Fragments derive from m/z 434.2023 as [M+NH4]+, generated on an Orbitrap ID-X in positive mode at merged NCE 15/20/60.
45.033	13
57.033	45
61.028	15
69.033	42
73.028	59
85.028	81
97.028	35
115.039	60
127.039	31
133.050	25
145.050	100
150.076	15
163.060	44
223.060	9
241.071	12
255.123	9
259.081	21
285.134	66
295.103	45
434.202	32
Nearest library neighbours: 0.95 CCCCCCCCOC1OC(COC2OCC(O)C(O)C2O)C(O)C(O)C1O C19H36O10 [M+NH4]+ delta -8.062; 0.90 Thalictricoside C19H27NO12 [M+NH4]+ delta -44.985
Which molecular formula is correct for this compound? C19H28O10
Likely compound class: Organic oxygen compounds > Organooxygen compounds > Carbohydrates and carbohydrate conjugates
SMILES: OCC1OC(OCCc2ccccc2)C(OC2OCC(O)C(O)C2O)C(O)C1O
